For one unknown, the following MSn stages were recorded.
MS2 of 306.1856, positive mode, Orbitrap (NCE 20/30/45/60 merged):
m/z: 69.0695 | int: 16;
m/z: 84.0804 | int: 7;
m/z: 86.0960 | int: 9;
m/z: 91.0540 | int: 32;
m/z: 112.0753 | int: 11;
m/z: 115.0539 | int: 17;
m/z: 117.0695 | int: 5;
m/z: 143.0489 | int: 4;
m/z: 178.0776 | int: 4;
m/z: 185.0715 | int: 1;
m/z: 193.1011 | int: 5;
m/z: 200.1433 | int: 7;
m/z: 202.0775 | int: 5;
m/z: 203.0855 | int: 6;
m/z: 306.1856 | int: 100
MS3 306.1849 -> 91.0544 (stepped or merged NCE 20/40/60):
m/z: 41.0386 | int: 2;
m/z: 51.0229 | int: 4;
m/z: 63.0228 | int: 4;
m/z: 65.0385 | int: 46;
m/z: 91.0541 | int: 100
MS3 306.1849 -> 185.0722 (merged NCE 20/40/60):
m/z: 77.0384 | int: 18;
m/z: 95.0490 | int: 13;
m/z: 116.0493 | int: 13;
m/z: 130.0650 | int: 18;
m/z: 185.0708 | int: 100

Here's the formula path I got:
C21H24NO+ -(C14H17NO)-> C7H7+
adduct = [M+H]+
formula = C21H23NO
smiles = O=C(C1CC1(c1ccccc1)c1ccccc1)N1CCCCC1
